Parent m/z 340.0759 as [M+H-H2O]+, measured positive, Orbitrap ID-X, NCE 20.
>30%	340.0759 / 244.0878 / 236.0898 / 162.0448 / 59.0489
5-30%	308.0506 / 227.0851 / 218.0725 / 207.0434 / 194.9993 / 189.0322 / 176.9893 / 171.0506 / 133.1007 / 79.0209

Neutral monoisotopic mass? 357.0795. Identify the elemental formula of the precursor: C14H15FN3O4S+. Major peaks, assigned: 308.0506 C13H11FN3O3S+, 189.0322 C6H9N2O3S+, 59.0489 C3H7O+. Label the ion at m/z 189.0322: C6H9N2O3S+. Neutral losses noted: CH4O (methanol) to 308.0506. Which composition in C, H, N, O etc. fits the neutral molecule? C14H16FN3O5S. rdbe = 8. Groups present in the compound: carboxylic acid, methoxy, aniline nitrogen, sulfonamide, benzene ring, pyrazole, aryl fluoride. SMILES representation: COCCn1cc(S(=O)(=O)Nc2c(F)ccc(C)c2C(=O)O)cn1.
